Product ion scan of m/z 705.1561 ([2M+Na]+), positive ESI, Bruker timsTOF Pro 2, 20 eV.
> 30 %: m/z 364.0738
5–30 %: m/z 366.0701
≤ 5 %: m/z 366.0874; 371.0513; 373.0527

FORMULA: C17H15N3O3S
